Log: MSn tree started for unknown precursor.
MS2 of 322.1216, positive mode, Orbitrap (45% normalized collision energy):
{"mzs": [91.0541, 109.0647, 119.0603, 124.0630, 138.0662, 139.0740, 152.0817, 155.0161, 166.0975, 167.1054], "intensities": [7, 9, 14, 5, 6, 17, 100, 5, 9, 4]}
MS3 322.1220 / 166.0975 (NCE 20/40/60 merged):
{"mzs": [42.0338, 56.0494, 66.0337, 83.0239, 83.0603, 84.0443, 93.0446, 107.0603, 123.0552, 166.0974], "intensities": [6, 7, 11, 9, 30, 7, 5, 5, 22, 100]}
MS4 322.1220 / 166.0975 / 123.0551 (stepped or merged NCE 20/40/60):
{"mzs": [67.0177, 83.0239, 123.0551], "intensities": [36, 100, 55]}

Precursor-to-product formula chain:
C15H20N3O3S+, minus C7H8O2S gives C8H12N3O+, minus C2H5N gives C6H7N2O+
Note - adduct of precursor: [M+H]+. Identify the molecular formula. C15H19N3O3S. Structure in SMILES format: CCN(c1nc(C)cc(OC)n1)S(=O)(=O)c1ccc(C)cc1.
